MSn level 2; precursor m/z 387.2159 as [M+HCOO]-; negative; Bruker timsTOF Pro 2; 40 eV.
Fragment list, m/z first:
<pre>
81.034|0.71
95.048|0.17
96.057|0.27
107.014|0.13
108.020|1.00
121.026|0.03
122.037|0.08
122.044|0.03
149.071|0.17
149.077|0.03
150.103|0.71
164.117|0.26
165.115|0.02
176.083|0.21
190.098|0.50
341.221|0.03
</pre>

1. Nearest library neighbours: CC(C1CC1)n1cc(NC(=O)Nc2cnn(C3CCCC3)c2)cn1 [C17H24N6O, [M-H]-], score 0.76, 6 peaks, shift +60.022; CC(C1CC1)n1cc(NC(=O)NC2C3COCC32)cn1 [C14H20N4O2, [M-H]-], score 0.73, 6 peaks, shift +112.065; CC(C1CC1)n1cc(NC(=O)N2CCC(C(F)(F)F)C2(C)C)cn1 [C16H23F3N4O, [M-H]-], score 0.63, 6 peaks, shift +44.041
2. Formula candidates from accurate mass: C18H26N6O (+2.6 ppm), C12H28F2N6O3 (-4.1 ppm), C12H31ClN6O3 (+9.0 ppm); 25 CHNOPSFCl formulas within 10 ppm
3. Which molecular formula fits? C18H26N6O
4. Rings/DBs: 9
5. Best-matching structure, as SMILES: Cc1c(NC(=O)Nc2cnn(C(C)C3CC3)c2)cnn1C1CCCC1
6. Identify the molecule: 1-(1-cyclopentyl-5-methyl-1H-pyrazol-4-yl)-3-[1-(1-cyclopropylethyl)-1H-pyrazol-4-yl]urea
